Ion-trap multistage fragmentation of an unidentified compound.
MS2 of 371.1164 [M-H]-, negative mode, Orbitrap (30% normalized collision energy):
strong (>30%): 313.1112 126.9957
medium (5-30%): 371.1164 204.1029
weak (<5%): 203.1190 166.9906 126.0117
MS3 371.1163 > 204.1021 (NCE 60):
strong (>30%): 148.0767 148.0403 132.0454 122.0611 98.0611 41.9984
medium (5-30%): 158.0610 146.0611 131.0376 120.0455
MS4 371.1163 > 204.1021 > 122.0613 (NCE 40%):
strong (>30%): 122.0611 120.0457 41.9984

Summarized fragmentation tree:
C20H20ClN2O3- -(C8H6ClNO)-> C12H14NO2- -(C5H6O)-> C7H8NO-
- From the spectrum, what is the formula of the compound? C20H21ClN2O3
- Can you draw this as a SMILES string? Cc1ccc(NC(=O)COc2ccc(Cl)cc2)cc1N1CCCCC1=O
- Which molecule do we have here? 2-(4-chlorophenoxy)-N-[4-methyl-3-(2-oxopiperidin-1-yl)phenyl]acetamide
